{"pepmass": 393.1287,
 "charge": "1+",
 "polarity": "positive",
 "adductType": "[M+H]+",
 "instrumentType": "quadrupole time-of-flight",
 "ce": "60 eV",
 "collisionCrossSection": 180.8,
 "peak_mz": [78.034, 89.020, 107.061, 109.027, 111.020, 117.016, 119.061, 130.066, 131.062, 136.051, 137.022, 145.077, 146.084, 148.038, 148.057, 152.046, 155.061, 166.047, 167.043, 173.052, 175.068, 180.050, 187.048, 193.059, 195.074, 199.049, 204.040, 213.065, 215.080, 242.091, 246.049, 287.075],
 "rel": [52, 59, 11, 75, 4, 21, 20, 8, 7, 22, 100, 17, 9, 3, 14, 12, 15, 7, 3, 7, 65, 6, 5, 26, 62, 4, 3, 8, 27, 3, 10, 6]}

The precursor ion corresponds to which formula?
C17H16F3N6O2+
Which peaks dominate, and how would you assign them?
287.075 C11H10F3N4O2+; 215.080 C10H10F3N2+; 193.059 C7H8F3N2O+; 187.048 C8H6F3N2+; 173.052 C7H7F2N2O+; 109.027 C4H4F3+; 89.020 C4H3F2+
Elemental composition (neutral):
C17H15F3N6O2
Does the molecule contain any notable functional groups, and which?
methoxy; aniline nitrogen; pyridine; pyrrolidine; pyrimidine; trifluoromethyl
Inferred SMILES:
COc1cc(-c2noc(C3(C(F)(F)F)CCN(c4ccccn4)C3)n2)ncn1
Which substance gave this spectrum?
4-methoxy-6-{5-[1-(pyridin-2-yl)-3-(trifluoromethyl)pyrrolidin-3-yl]-1,2,4-oxadiazol-3-yl}pyrimidine
